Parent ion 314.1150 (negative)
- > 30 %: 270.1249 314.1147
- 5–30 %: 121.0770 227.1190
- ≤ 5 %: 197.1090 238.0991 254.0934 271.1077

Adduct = [M-H]-
Candidate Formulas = C16H17N3O4 (+1.2 ppm), C9H23ClN5O3P (-1.4 ppm), C14H19F2N3OS (+1.9 ppm), C14H16F3N3O2 (+8.9 ppm); 43 CHNOPSFCl formulas within 10 ppm
Formula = C16H17N3O4
Fragments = 270.1249 C15H16N3O2-, 238.0991 C14H12N3O-, 121.0770 C7H9N2-
Rdbe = 10
Smiles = COc1cc(NC(=O)c2n[nH]c3c2CCCC3)ccc1C(=O)O
Name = 2-methoxy-4-(4,5,6,7-tetrahydro-1H-indazole-3-amido)benzoic acid
Instrument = Bruker timsTOF Pro 2
Collision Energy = 20 eV
Ccs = 178.6
